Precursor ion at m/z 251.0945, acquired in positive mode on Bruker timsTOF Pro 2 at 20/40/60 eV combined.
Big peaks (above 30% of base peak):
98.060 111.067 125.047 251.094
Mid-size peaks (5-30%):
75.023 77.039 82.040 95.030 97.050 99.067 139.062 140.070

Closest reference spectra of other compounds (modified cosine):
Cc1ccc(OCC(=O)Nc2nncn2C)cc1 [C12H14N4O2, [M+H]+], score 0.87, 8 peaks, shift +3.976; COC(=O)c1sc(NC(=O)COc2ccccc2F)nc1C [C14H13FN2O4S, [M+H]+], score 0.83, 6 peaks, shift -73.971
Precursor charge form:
[M+H]+
Composition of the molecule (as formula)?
C11H11FN4O2
Translate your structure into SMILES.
c1(F)ccccc1OCC(=O)Nc1nncn1C
